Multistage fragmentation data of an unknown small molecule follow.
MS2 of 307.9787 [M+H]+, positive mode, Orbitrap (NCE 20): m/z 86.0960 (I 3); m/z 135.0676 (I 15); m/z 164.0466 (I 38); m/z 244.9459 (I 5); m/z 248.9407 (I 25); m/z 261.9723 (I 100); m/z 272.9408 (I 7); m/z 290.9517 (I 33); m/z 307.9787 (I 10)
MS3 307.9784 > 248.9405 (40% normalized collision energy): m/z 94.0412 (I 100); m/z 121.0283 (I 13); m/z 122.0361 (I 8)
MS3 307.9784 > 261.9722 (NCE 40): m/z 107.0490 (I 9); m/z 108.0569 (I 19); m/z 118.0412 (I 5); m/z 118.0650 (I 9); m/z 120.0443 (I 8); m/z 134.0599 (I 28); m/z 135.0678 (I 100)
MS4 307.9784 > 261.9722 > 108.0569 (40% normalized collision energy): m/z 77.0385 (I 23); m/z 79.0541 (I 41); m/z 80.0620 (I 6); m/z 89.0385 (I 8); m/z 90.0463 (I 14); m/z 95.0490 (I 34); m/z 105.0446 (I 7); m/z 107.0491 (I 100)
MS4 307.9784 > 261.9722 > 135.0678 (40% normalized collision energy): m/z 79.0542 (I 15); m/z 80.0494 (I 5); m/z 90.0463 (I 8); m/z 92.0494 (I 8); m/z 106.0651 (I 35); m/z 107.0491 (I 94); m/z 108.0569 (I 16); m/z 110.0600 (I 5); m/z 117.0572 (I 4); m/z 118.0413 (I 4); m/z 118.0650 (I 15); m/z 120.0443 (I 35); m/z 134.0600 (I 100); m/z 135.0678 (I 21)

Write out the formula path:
C9H11INO3+ -(C2H5NO)-> C7H6IO2+
C9H11INO3+ -(CH2O2)-> C8H9INO+ -(CHIN)-> C7H8O+
C9H11INO3+ -(CH2O2)-> C8H9INO+ -(I)-> C8H9NO+
Formula: C9H10INO3
Name: 3-Iodo-L-tyrosine
Smiles: NC(Cc1ccc(O)c(I)c1)C(=O)O
Reported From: Homo sapiens
